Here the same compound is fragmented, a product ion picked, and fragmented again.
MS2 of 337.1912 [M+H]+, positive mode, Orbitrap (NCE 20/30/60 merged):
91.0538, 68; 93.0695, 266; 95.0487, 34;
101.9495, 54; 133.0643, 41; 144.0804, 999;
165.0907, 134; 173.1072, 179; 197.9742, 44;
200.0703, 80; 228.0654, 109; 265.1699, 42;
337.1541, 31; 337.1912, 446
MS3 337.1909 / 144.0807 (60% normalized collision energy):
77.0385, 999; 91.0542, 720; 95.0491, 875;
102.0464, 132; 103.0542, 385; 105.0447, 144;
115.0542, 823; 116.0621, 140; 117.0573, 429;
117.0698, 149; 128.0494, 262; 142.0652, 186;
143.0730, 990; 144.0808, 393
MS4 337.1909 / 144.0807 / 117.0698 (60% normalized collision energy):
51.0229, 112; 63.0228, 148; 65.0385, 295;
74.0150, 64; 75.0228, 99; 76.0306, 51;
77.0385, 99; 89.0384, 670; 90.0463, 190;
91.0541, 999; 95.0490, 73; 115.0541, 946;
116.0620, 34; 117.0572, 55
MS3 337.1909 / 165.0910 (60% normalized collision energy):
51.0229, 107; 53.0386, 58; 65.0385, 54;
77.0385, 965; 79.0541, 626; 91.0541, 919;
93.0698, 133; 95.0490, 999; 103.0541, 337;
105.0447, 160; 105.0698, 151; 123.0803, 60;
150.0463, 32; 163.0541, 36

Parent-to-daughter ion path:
C21H25N2O2+, minus C11H15NO2 gives C10H10N+, minus CHN gives C9H9+
C21H25N2O2+, minus C11H12N2 gives C10H13O2+
Question: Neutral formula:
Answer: C21H24N2O2
Question: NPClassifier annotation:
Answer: Alkaloids; Tryptophan alkaloids; Iboga type
Question: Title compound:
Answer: Catharanthine
Question: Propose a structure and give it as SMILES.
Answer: CCC1=CC2CN3CCc4c([nH]c5ccccc45)C(C(=O)OC)(C2)C13
